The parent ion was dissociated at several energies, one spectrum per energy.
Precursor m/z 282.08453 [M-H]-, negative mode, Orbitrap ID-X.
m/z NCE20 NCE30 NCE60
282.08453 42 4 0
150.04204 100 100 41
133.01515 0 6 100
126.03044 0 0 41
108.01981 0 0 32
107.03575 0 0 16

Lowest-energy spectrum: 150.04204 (C5H4N5O-) on top. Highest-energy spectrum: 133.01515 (C5HN4O-) on top.
fragments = 150.04204 C5H4N5O-; 133.01515 C5HN4O-; 107.03575 C4H3N4-
formula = C10H13N5O5
class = Nucleosides, nucleotides, and analogues / Purine nucleosides
np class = Carbohydrates / Nucleosides
smiles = Nc1nc(=O)c2ncn(C3OC(CO)C(O)C3O)c2[nH]1
name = guanosine
reported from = Panax ginseng, Ophiocordyceps sinensis, Homo sapiens, Escherichia coli
